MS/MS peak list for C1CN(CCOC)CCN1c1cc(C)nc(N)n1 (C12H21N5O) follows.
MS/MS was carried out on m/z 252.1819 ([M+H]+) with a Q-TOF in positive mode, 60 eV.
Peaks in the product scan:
# mass/charge,I
151.098,0.649
137.083,1.000
109.076,0.333
109.063,0.594
108.056,0.874
83.060,0.521
82.053,0.407
67.029,0.463
Ion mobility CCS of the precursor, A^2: 162.9
